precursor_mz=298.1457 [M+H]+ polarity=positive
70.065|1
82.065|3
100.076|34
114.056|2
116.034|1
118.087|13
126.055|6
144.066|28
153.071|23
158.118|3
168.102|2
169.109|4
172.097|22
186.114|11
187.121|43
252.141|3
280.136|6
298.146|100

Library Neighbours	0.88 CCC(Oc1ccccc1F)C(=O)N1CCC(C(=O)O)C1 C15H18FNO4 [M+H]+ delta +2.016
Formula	C15H20FNO4
Precursor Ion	C15H21FNO4+
Fragments	187.121 C9H17NO3+, 144.066 C6H10NO3+, 100.076 C5H10NO+
Groups	amide, alcohol, benzene ring, pyrrolidine, aryl fluoride
Smiles	CCC(Oc1ccccc1F)C(=O)N1CCC(O)(CO)C1
Name	2-(2-fluorophenoxy)-1-[3-hydroxy-3-(hydroxymethyl)pyrrolidin-1-yl]butan-1-one
Instrument	Bruker timsTOF Pro 2
Collision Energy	20 eV
Ccs	165.7
